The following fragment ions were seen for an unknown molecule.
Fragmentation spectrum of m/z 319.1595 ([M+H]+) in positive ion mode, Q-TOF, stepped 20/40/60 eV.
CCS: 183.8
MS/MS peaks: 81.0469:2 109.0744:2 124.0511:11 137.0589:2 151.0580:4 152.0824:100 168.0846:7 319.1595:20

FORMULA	C16H22N4OS
SMILES	CCc1nn(C)cc1NC(=O)N1CCc2sccc2C1CC
